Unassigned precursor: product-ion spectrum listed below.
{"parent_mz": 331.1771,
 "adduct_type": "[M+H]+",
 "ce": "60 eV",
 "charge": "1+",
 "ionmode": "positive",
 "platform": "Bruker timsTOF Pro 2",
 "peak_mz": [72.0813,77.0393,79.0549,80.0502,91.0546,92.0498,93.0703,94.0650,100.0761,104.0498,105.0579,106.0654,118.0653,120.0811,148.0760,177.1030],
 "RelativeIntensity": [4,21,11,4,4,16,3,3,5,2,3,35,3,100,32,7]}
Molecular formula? C17H22N4O3
Identify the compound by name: 1-[(2R,6R)-2-methyl-6-(3-methyl-1,2,4-oxadiazol-5-yl)morpholin-4-yl]-3-(5-methylpyridin-3-yl)propan-1-one
Please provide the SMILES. Cc1cncc(CCC(=O)N2CC(C)OC(c3nc(C)no3)C2)c1
